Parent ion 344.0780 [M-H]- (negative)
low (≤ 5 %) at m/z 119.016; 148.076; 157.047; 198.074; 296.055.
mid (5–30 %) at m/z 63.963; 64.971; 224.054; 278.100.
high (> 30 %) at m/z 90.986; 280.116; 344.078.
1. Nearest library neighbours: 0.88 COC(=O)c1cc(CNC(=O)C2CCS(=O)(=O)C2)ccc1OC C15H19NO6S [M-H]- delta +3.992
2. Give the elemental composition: C15H17F2NO4S
3. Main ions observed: 280.116 C15H16F2NO2-; 278.100 C15H14F2NO2-; 90.986 C2H3O2S-
4. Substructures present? amide, sulfone, benzene ring
5. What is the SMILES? C1(c2ccc(OC(F)F)cc2)CC1NC(=O)C1CCS(=O)(=O)C1
6. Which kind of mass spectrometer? Bruker timsTOF Pro 2
7. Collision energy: 20/40/60 eV combined
8. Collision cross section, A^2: 183.8
